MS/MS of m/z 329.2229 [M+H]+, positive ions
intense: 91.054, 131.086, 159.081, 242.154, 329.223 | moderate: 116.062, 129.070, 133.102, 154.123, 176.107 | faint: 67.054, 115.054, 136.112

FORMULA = C20H28N2O2
FRAGMENTS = 242.154 C16H20NO+; 176.107 C11H14NO+; 159.081 C11H11O+; 131.086 C10H11+; 91.054 C7H7+
SMILES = c1(C(=O)NC2CCCC2N2CCC(O)C2)cccc2c1CCCC2
NAME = N-[(1R,2S)-2-(3-hydroxypyrrolidin-1-yl)cyclopentyl]-5,6,7,8-tetrahydronaphthalene-1-carboxamide
INSTRUMENT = Bruker timsTOF Pro 2
COLLISION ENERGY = 20/40/60 eV combined
CCS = 185.6
